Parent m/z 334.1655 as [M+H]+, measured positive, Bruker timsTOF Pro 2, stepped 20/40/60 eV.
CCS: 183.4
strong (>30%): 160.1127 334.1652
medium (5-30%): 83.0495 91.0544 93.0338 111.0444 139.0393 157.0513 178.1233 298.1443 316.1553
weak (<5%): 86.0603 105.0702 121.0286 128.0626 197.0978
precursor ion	C18H24NO5+
diagnostic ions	91.0544 = benzyl/tropylium
formula	C18H23NO5
rdbe	8
smiles	CC1CN(C(=O)C2=CC(O)C(O)C(O)C2)CC(c2ccccc2)O1
